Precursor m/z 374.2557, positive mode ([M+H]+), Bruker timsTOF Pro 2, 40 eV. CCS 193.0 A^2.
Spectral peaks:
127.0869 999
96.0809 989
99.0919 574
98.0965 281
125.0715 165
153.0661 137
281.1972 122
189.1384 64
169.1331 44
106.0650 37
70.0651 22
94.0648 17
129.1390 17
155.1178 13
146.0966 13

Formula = C20H31N5O2
Smiles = CN1CCN(CC(=O)N(C)C2CCN(CCc3ccccn3)CC2)CC1=O
